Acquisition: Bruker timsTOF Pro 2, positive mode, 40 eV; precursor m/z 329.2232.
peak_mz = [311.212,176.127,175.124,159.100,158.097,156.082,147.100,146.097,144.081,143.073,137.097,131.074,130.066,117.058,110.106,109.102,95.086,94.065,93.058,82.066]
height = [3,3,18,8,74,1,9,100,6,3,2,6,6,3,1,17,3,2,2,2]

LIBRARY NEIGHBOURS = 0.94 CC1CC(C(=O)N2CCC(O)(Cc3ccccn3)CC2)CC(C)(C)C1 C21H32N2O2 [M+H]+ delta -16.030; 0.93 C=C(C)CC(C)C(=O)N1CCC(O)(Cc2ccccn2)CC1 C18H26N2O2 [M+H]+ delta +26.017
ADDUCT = [M+H]+
NEUTRAL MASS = 328.2151
CANDIDATE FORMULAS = C13H28N8S (+0.5 ppm), C20H28N2O2 (+2.6 ppm), C19H33ClO2 (-3.0 ppm), C15H29ClN6 (+5.2 ppm), C15H26F2N6 (-8.5 ppm); 19 CHNOPSFCl formulas within 10 ppm
FORMULA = C20H28N2O2
PRECURSOR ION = C20H29N2O2+
FRAGMENTS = 175.124 C11H15N2+, 158.097 C11H12N+, 146.097 C10H12N+
SMILES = c1ccnc(CC2(O)CCN(C(=O)CC3CC4CCC3C4)CC2)c1
